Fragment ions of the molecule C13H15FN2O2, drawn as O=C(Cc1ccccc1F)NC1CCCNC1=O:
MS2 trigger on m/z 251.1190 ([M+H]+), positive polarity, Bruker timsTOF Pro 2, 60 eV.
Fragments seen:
{"peaks": [[70.0664,15,"C4H8N+"],[83.0301,26],[89.0394,4],[97.0768,6,"C5H9N2+"],[109.0456,100,"C7H6F+"]]}
